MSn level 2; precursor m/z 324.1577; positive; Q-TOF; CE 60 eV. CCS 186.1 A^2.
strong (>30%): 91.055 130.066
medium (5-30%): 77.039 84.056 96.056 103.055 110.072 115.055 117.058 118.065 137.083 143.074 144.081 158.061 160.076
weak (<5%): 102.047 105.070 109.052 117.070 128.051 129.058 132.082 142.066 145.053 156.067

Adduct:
[M+H]+
Give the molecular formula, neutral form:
C16H17N7O
Are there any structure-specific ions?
77.039 = phenyl
Candidate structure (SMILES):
Cc1cccc(-n2cc(C(=O)N3CCn4c(C)nnc4C3)nn2)c1
